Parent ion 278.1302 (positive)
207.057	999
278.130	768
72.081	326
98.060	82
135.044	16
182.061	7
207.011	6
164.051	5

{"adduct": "[M+H]+", "formula": "C14H16FN3O2", "precursor_ion": "C14H17FN3O2+", "fragments": "207.057 C10H8FN2O2+, 98.060 C5H8NO+, 72.081 C4H10N+", "neutral_losses": "C4H9N (pyrrolidine) to 207.057", "rdbe": "8", "smiles": "O=C1NCCc2c1ccc(NC(=O)N1CCCC1)c2F", "instrument": "Orbitrap ID-X", "collision_energy": "NCE 20"}
